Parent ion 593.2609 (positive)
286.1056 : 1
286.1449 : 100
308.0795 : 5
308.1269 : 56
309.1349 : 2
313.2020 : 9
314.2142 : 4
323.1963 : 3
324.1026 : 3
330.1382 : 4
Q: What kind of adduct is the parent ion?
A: [2M+Na]+
Q: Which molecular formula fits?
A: C17H19NO3
Q: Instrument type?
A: Bruker timsTOF Pro 2
Q: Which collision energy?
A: 20 eV
Q: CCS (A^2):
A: 291.0
